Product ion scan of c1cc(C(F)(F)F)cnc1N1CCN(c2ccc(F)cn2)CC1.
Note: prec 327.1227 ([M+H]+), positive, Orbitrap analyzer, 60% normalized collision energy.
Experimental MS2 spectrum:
112.0558: 10
114.0351: 19
137.0511: 9 (C7H6FN2+)
139.0667: 82 (C7H8FN2+)
162.0526: 20
163.0479: 6 (C6H6F3N2+)
164.0320: 16
189.0636: 100 (C8H8F3N2+)
